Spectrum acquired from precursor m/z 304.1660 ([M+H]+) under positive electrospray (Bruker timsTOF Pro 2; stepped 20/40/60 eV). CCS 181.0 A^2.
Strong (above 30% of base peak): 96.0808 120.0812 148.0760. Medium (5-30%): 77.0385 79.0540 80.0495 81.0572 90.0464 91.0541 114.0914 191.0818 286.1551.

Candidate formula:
C16H21N3O3
Detected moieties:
amide, alcohol, urea, benzene ring
Resolved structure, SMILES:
CNC(=O)c1ccc(CNC(=O)N2CC(O)(C3CC3)C2)cc1
